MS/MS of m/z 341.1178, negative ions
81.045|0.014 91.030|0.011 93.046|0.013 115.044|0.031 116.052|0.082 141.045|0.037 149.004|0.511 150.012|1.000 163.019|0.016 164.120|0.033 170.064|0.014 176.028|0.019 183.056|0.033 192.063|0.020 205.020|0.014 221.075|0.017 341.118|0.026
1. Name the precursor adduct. [M-H]-
2. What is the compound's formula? C18H19ClN4O
3. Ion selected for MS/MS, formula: C18H18ClN4O-
4. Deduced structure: Cn1cc(C2CCN(C(=O)c3[nH]c4ccccc4c3Cl)CC2)cn1
5. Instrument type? Bruker timsTOF Pro 2
6. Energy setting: 60 eV
7. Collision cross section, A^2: 187.3
